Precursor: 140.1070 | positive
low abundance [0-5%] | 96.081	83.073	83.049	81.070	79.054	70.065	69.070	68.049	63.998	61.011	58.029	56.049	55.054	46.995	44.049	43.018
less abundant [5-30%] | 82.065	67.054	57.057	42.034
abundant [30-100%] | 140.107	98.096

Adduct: [M+H]+
Formula: C8H13NO
Fragments: 98.096 C6H12N+; 82.065 C5H8N+; 81.070 C6H9+; 69.070 C5H9+; 67.054 C5H7+; 57.057 C3H7N+; 43.018 C2H3O+; 42.034 C2H4N+
Class: Alkaloids and derivatives / Tropane alkaloids
Np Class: Alkaloids / Lysine alkaloids / Piperidine alkaloids
Smiles: CN1C2CCC1CC(=O)C2
Name: (1R,5S)-8-methyl-8-azabicyclo[3.2.1]octan-3-one
Instrument: Orbitrap ID-X
Collision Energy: NCE 45
